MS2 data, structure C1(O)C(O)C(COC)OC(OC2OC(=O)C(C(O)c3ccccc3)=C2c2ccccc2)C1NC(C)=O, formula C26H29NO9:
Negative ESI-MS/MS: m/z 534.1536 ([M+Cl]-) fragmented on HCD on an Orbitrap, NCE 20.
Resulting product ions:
- Faint, 0-5%: 59.0134 [C2H3O2-],191.0860 [C15H11-],234.0974 [C9H16NO6-]
- Moderate, 5-30%: 100.0400 [C4H6NO2-],160.0612 [C6H10NO4-]
- Intense, 30-100%: 263.0700
